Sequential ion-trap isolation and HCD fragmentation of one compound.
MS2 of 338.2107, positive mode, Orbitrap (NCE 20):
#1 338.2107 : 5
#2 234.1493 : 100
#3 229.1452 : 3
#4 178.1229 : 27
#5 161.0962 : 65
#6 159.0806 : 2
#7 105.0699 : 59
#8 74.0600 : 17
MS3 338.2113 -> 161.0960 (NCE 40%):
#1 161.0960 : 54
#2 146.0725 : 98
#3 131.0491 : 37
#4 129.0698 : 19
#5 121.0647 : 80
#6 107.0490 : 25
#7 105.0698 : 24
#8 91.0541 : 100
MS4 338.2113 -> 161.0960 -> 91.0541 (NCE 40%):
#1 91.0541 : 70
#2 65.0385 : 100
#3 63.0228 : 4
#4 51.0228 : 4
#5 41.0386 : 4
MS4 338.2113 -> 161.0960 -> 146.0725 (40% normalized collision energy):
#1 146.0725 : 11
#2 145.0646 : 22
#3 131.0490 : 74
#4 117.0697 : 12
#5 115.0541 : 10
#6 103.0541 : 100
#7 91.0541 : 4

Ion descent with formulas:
C22H28NO2+ -(C11H15NO)-> C11H13O+ -(C4H6O)-> C7H7+
C22H28NO2+ -(C11H15NO)-> C11H13O+ -(CH3)-> C10H10O+
ADDUCT	[M+H]+
FORMULA	C22H27NO2
SMILES	CCC(=O)N(C1CCc2c(cccc2OC)C1)C(C)c1ccccc1
